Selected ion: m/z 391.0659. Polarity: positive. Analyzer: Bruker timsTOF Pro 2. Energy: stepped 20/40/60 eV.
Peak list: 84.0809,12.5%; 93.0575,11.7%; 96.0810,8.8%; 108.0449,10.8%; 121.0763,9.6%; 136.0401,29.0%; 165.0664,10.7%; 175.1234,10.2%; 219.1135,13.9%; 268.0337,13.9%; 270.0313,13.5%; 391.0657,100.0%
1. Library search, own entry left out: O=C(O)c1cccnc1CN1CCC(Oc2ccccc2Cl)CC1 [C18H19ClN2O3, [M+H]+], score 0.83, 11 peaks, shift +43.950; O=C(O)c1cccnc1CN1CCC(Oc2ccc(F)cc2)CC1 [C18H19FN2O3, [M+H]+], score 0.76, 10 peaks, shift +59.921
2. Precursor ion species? [M+H]+
3. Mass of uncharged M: 390.0579
4. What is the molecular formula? C18H19BrN2O3
5. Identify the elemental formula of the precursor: C18H20BrN2O3+
6. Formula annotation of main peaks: 268.0337 C12H15BrNO+; 219.1135 C12H15N2O2+; 136.0401 C7H6NO2+
7. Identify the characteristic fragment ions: 84.0809 = tetrahydropyridinium (piperidine type)
8. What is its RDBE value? 10
9. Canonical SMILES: O=C(O)c1cccnc1CN1CCC(Oc2cccc(Br)c2)CC1
10. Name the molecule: 2-{[4-(3-bromophenoxy)piperidin-1-yl]methyl}pyridine-3-carboxylic acid
